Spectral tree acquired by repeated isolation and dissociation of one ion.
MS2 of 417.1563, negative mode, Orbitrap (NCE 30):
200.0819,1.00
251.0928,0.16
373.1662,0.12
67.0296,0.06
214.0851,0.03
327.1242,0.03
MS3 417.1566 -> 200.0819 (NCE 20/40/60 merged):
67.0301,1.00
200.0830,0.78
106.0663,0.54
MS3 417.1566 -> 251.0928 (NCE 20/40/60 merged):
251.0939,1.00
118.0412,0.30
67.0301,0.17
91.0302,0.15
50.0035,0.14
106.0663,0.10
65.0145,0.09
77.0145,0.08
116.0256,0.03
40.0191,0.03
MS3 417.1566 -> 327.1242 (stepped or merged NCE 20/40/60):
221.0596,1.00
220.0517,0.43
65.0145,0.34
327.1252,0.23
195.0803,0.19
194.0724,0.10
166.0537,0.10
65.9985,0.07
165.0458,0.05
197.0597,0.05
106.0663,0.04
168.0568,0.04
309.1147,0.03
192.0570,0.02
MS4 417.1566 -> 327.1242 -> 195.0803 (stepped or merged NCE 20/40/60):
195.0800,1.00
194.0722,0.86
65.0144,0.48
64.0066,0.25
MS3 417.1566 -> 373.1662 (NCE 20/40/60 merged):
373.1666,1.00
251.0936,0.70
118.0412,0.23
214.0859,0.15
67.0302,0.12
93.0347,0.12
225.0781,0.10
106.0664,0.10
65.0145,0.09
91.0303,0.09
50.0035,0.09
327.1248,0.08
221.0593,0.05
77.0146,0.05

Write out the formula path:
C23H21N4O4- -(C12H11NO3)-> C11H10N3O-
C23H21N4O4- -(C9H10O3)-> C14H11N4O-
C23H21N4O4- -(C3H6O3)-> C20H15N4O- -(C8H6NO)-> C12H9N3-
C23H21N4O4- -(CO2)-> C22H21N4O2-
PRECURSOR_TYPE: [M-H]-
Give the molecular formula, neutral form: C23H22N4O4
Structure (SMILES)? CCOc1ccccc1C1C=C(C(=O)O)Nc2c(C(=O)Nc3cccc(C)c3)cnn21
